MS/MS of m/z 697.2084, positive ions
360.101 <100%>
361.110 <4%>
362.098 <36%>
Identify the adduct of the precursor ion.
[2M+Na]+
Molecular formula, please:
C15H17ClFN5O
Which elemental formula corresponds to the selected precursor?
C30H34Cl2F2N10NaO2+
Instrument:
Bruker timsTOF Pro 2
Collision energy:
40 eV
CCS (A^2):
255.9
